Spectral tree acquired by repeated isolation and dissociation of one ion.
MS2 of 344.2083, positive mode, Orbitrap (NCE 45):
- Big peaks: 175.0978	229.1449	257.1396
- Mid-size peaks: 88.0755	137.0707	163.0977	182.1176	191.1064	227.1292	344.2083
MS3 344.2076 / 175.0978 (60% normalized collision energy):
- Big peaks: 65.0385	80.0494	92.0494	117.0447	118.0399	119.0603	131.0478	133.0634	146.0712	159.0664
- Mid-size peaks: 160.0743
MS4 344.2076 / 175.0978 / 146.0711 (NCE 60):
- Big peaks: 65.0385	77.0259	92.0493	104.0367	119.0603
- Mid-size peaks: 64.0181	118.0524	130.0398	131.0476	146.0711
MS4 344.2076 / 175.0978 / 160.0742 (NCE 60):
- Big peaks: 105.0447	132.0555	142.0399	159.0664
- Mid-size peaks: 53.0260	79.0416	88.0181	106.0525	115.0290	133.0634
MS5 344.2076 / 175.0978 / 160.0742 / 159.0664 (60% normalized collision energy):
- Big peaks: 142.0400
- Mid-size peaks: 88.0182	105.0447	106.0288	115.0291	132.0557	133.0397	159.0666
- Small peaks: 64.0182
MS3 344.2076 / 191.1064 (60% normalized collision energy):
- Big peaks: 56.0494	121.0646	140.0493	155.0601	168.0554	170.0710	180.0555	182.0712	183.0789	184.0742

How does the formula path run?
C18H26N5O2+, minus C9H15NO2 gives C9H11N4+, minus CH3N gives C8H8N3+
C18H26N5O2+, minus C9H15NO2 gives C9H11N4+, minus CH3 gives C8H8N4+, minus H gives C8H7N4+
1. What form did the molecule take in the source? [M+H]+
2. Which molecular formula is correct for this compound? C18H25N5O2
3. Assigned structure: CCc1c[nH]c2ncnc(N3CCC(C(=O)N4CCOCC4)CC3)c12
